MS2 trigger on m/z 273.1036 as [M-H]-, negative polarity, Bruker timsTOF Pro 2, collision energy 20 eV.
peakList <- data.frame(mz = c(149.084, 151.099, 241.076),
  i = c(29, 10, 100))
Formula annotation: C10H18N4O3S. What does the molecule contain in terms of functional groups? methoxy, sulfonamide, piperidine. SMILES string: COCCS(=O)(=O)N1CCCC(c2nnc[nH]2)C1. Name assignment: 1-(2-methoxyethanesulfonyl)-3-(4H-1,2,4-triazol-3-yl)piperidine.
